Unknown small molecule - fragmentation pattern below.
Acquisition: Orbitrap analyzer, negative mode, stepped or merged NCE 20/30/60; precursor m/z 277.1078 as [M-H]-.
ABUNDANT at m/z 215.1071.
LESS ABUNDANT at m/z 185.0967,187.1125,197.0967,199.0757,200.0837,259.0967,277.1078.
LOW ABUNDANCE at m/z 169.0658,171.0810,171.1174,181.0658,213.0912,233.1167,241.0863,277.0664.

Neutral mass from [M-H]-: 277.1078 + 1.0073 = 278.1151 Da.
My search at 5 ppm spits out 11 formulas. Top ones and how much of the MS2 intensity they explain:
C15H18O5 -1.2 ppm, 96%
C9H19N4O4P +2.5 ppm, 29%
C16H19FOS +3.6 ppm, 19%
C8H15FN6O4 +4.3 ppm, 25%
The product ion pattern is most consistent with C15H18O5 (mass error -1.2 ppm, RDBE 7).
Can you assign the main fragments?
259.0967 C15H15O4-, loss of water (H2O)
215.1071 C14H15O2-, loss of CH2O3
200.0837 C13H12O2-, loss of C2H5O3
199.0757 C13H11O2-, loss of C2H6O3
197.0967 C14H13O-, loss of CH4O4
187.1125 C13H15O-, loss of C2H2O4
185.0967 C13H13O-, loss of C2H4O4
Identified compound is 11beta,13-Dihydrolactucin; C15H18O5; CC1=C2C(=O)C=C(CO)C2C2OC(=O)C(C)C2C(O)C1
Typical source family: Asteraceae
